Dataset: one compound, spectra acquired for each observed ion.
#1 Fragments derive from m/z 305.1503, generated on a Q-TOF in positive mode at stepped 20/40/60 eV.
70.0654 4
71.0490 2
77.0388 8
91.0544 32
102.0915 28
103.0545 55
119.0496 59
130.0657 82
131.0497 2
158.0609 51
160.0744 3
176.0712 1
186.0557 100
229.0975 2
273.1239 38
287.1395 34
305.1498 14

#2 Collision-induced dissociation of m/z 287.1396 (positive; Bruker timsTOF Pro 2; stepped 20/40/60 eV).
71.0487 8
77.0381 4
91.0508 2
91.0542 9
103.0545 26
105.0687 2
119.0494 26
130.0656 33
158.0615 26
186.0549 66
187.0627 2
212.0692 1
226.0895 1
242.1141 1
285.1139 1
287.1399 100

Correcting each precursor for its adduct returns 304.1430 from 305.1503 as [M+H]+; 304.1429 from 287.1396 as [M+H-H2O]+.
1. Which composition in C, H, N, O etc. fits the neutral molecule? C16H20N2O4
2. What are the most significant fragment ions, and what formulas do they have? from the [M+H]+ precursor, 287.1395 C16H19N2O3+, 273.1239 C15H17N2O3+, 186.0557 C11H8NO2+, 158.0609 C10H8NO+, 130.0657 C9H8N+
3. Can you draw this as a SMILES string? COCC(O)CN(C)C(=O)c1ncoc1-c1ccc(C)cc1
